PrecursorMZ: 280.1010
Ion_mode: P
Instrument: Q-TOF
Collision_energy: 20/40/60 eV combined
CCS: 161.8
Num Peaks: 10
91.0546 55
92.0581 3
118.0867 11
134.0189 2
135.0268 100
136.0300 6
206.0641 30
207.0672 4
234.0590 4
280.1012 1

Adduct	[M+H]+
Neutral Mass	279.0929
Precursor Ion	C14H18NO3S+
Fragments	206.0641 C11H12NOS+; 135.0268 C8H7S+; 91.0546 C7H7+
Neutral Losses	C3H6O2 (C3H6O2 (methyl acetate or propionic acid)) to 206.0641
Diagnostic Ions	91.0546 = benzyl/tropylium
Formula	C14H17NO3S
Rdbe	7
Groups	ester; amide; thioether; benzene ring
Smiles	CCOC(=O)C(C)NC(=O)C1Cc2ccccc2S1
